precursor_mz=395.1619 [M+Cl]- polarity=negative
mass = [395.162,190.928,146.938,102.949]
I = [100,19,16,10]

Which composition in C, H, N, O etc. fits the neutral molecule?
C21H28O5
Instrument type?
Orbitrap ID-X
CE:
stepped or merged NCE 20/30/60
